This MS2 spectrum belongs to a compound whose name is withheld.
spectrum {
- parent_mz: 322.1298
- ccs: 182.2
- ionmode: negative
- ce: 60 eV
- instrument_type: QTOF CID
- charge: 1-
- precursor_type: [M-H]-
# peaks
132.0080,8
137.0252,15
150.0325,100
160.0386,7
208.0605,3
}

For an [M-H]- ion, the uncharged species has mass 322.1298 + 1.0073 = 323.1371 Da.
Neutral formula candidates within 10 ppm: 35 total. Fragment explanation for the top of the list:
C16H21NO6 +0.6 ppm, 100%
C17H17N5O2 -3.6 ppm, 100%
C10H22N5O5P +3.8 ppm, 100%
C12H20F3N5S -6.4 ppm, 100%
C12H17N7O4 +8.9 ppm, 100%
Coverage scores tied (C16H21NO6, C17H17N5O2); formula set to C16H21NO6 (+0.6 ppm, RDBE 7).
Interpreting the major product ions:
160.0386 C9H6NO2-, loss of C7H14O4
150.0325 C8H6O3-, loss of C8H14NO3
137.0252 C7H5O3-, loss of C9H15NO3
132.0080 C7H2NO2-, loss of C9H18O4
Here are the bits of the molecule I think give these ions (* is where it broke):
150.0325 *Oc1cc(*)cc2c1OCCO2
Confirmed: CCC(C)(CC(=O)O)NC(=O)c1cc(OC)c2c(c1)OCCO2 (C16H21NO6).
